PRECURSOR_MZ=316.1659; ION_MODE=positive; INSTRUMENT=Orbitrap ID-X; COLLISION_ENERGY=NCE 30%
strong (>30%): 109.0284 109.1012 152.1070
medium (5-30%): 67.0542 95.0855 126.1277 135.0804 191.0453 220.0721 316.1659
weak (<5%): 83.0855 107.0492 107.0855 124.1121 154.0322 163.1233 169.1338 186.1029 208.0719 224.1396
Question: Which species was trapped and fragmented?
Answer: [M+H]+
Question: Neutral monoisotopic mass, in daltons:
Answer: 315.1583
Question: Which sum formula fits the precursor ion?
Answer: C17H22N3O3+
Question: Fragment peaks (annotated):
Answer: 191.0453 C9H7N2O3+, 152.1070 C9H14NO+, 126.1277 C8H16N+, 109.1012 C8H13+, 67.0542 C5H7+
Question: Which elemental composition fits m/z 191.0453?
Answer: C9H7N2O3+
Question: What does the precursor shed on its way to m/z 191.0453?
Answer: C8H15N
Question: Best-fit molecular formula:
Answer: C17H21N3O3
Question: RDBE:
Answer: 9
Question: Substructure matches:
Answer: urea, pyrrolidine, furan
Question: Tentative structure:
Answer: c1(-c2cc(NC(=O)N3CC4CCCCC4C3)no2)ccoc1C
